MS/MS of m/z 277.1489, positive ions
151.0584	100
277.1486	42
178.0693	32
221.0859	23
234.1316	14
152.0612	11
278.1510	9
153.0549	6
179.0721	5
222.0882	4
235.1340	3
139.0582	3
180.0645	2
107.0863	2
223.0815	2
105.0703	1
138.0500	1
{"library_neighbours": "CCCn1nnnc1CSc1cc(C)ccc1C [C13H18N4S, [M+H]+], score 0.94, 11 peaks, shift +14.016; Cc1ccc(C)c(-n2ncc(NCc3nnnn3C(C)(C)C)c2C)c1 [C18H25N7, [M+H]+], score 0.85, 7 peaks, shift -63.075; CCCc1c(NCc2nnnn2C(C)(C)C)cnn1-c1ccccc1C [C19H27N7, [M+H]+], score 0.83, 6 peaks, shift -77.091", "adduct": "[M+H]+", "neutral_mass": "276.1409", "candidate_formulas": "C14H20N4S (+2.7 ppm), C11H18F2N4O2 (+6.7 ppm), C6H19ClF2N8 (+9.8 ppm); 15 CHNOPSFCl formulas within 10 ppm", "formula": "C14H20N4S", "precursor_ion": "C14H21N4S+", "fragments": "221.0859 C10H13N4S+, 151.0584 C9H11S+", "neutral_losses": "C4H8 (butene) to 221.0859", "groups": "thioether, benzene ring", "name": "1-butyl-5-{[(3,4-dimethylphenyl)sulfanyl]methyl}-1H-1,2,3,4-tetrazole", "smiles": "CCCCn1nnnc1CSc1ccc(C)c(C)c1", "instrument": "Bruker timsTOF Pro 2", "collision_energy": "20 eV", "ccs": "164.5"}
